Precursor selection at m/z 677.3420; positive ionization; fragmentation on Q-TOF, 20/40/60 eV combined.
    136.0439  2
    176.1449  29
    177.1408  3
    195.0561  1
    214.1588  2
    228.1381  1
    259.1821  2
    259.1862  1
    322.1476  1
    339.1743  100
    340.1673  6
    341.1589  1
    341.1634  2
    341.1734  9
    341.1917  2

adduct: [2M+H]+
formula: C17H26N2O3S
smiles: CC1(C)CN(C(=O)C(N)CCS(C)(=O)=O)CC1c1ccccc1
